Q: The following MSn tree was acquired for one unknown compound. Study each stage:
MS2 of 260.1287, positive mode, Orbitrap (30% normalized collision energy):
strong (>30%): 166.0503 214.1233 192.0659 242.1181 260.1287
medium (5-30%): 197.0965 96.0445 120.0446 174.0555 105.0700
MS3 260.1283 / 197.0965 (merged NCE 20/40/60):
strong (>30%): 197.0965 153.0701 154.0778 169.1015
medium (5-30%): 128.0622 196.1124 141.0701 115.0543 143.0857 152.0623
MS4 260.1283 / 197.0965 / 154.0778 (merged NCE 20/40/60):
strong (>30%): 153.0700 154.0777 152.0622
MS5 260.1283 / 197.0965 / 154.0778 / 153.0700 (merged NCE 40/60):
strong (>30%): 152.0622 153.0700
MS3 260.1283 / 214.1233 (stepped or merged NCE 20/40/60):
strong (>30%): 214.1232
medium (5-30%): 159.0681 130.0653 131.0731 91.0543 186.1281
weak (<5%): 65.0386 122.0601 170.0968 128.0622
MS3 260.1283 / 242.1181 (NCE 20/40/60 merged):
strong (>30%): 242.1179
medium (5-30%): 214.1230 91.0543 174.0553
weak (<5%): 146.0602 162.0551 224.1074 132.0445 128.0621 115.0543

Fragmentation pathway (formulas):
C15H18NO3+, minus CH5NO2 gives C14H13O+, minus C2H3O gives C12H10+, minus H gives C12H9+
C15H18NO3+, minus CH2O2 gives C14H16NO+
C15H18NO3+, minus H2O gives C15H16NO2+
1. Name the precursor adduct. [M+H-H2O]+
2. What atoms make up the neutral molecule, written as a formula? C15H19NO4
3. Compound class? Lipids and lipid-like molecules > Prenol lipids > Terpene lactones
4. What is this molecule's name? Pinthunamide
5. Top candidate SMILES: CC(=CC(=O)CC12C(=O)OC3(C)CCC1CC32)C(N)=O
